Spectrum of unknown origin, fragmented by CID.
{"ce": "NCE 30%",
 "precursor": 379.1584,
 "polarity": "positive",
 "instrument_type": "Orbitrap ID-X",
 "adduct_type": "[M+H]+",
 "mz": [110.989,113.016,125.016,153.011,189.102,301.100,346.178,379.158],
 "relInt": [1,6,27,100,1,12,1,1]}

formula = C21H22N4OS
smiles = N#Cc1c2c(c3c(c1NC(=O)CSc1ncccn1)CCCC3)CCCC2
